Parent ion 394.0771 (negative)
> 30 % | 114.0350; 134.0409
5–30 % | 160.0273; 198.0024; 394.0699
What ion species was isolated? [M+Cl]-
Monoisotopic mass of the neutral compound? 359.1070
Predicted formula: C15H22ClN3O3S
Substructures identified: sulfone, tertiary amine, urea, benzene ring, piperazine, aryl chloride
Predicted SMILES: CCN1CCN(C(=O)NCCS(=O)(=O)c2ccc(Cl)cc2)CC1
Instrument: Orbitrap ID-X, MSn scans merged into one pseudo-MS2
Which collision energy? NCE 15/20/40/60 merged
